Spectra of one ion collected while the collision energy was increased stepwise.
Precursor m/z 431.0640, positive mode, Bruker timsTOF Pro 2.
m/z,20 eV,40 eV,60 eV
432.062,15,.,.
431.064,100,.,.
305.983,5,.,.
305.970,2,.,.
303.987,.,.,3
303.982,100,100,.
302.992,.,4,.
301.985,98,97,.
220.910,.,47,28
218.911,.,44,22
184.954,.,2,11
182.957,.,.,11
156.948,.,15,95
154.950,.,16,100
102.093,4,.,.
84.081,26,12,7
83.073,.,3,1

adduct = [M+H]+
formula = C17H23BrN2O4S
smiles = O=C(NCC1CCCO1)C1CCCCN1S(=O)(=O)c1ccc(Br)cc1
name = 1-(4-bromobenzenesulfonyl)-N-[(oxolan-2-yl)methyl]piperidine-2-carboxamide
